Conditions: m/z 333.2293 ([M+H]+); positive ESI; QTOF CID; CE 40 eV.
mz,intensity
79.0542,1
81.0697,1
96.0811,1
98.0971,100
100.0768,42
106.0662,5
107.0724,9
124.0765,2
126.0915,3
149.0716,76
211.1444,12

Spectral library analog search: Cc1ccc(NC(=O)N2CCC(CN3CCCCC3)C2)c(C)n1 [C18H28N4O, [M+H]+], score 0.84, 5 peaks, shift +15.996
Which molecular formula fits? C18H28N4O2
Interpret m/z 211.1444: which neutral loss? C7H10N2
What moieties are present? tertiary amine, urea, pyridine, piperidine, morpholine
What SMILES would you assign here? Cc1cncc(CNC(=O)N2CCC(CN3CCOCC3)CC2)c1
